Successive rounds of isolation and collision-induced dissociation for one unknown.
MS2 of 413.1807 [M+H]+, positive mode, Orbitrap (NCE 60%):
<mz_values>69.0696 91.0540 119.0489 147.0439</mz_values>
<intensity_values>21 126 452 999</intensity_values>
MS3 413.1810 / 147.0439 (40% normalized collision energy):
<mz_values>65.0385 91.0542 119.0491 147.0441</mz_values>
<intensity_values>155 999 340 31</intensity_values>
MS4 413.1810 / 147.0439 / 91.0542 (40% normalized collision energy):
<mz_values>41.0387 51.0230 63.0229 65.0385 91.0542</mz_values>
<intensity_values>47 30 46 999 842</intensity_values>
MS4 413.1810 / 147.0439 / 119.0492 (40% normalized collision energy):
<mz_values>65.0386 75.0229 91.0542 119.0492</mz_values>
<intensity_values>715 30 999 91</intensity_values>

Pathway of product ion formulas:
C20H29O9+, minus C11H22O7 gives C9H7O2+, minus C2O2 gives C7H7+
C20H29O9+, minus C11H22O7 gives C9H7O2+, minus CO gives C8H7O+
Question: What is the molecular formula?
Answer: C20H28O9
Question: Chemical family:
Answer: Fatty Acyls / Fatty acyl glycosides
Question: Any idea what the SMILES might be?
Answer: CC(CC(C)OC1OC(CO)C(O)C(O)C1O)OC(=O)C=Cc1ccc(O)cc1
Question: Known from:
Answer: Vaccinium myrtillus
